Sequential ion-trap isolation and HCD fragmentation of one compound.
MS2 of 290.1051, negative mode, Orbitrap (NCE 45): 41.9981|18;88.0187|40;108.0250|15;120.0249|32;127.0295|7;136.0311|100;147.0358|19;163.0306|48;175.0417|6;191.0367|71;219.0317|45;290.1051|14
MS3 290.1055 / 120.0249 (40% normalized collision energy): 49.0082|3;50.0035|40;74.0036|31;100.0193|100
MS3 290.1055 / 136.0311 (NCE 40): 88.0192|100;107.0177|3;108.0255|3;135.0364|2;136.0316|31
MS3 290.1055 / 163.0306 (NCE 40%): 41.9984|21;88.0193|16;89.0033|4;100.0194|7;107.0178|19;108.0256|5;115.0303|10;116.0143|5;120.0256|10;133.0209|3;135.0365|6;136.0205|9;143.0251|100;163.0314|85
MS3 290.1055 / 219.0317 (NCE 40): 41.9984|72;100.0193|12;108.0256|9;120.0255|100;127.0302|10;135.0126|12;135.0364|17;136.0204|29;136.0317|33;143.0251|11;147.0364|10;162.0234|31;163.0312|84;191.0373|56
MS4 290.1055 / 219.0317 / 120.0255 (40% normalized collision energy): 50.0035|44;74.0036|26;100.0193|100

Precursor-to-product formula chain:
C13H13FN5O2-, minus C7H10N2O2 gives C6H3FN3-
ADDUCT	[M-H]-
FORMULA	C13H14FN5O2
SMILES	O=C(NCC(=O)N1CCCC1)c1cc(F)cc2n[nH]nc12
